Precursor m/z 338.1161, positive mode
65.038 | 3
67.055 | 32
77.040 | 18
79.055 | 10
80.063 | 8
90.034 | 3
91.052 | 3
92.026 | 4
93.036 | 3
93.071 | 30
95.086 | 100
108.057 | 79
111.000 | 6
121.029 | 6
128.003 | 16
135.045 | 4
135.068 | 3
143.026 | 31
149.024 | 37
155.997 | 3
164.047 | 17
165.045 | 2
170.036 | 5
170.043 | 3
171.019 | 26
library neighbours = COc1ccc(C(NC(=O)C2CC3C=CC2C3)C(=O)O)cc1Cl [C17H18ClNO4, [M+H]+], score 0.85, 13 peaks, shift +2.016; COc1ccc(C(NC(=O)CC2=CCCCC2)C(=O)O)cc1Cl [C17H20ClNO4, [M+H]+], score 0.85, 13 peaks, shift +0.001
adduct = [M+H]+
candidate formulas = C9H20N7O3PS (+0.7 ppm), C17H20ClNO4 (+2.2 ppm), C18H21ClFNS (+6.2 ppm), C10H16F5N3O4 (+8.1 ppm), C15H19ClF3NO2 (+9.4 ppm); 67 CHNOPSFCl formulas within 10 ppm
formula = C17H20ClNO4
smiles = C1C=CCCC(C(=O)NC(C(=O)O)c2ccc(OC)c(Cl)c2)C1
instrument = Bruker timsTOF Pro 2
collision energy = 60 eV
ccs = 182.1
